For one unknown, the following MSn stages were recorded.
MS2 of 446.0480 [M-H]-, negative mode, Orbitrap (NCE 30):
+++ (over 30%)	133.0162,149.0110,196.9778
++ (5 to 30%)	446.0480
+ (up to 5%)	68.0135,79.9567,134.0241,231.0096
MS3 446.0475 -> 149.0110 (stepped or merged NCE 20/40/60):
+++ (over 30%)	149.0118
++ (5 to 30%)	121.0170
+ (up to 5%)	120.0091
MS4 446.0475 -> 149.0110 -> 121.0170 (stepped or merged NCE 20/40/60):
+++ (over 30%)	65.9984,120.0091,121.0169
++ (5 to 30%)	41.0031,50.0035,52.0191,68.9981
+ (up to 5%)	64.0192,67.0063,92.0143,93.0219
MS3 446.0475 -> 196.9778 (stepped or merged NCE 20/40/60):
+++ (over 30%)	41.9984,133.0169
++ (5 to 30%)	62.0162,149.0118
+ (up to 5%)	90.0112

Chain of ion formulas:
C19H16N3O6S2- -(C12H13N2O2S)-> C7H3NO4S-
What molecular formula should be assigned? C19H17N3O6S2
Putative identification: N-(2,4-Dimethoxybenzyl)-2-oxo-N-(thiazol-2-yl)-2,3-dihydrobenzo[d]oxazole-6-sulfonamide
Elucidated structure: O(C)c1ccc(CN(c2nccs2)S(=O)(=O)c2ccc3[nH]c(=O)oc3c2)c(OC)c1
